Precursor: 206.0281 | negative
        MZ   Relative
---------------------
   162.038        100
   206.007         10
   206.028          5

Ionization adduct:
[M-H]-
Neutral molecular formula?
C10H9NO2S
Formula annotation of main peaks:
162.038 C9H8NS-
Proposed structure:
Cc1ccc2c(C)c(C(=O)O)sc2n1
Instrument:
Orbitrap ID-X
CE:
NCE 20
